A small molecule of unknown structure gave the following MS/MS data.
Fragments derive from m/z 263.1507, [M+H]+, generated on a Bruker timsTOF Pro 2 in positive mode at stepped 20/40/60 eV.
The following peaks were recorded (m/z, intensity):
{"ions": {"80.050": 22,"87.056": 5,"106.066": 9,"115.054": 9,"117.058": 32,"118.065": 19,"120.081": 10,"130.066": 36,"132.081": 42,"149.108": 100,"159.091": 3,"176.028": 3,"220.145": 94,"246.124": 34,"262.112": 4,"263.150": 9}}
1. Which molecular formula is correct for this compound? C13H18N4O2
2. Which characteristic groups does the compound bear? amide; urea; pyridine; pyrrolidine
3. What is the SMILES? CC(NC(N)=O)C(=O)N1CCCC1c1cccnc1
